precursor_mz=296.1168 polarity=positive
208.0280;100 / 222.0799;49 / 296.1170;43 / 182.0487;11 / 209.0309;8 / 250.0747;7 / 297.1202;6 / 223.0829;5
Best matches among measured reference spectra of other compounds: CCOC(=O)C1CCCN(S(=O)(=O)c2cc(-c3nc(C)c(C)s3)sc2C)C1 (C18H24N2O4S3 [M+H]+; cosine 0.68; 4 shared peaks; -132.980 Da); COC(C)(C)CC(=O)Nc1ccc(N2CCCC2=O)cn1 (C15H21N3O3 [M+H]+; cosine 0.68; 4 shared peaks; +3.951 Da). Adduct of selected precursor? [M+H]+. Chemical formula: C14H18ClN3O2. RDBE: 7. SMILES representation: CCOC(CC)C(=O)Nc1nc2cc(Cl)ccc2n1C. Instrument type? Bruker timsTOF Pro 2. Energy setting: 20 eV. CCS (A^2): 169.1.
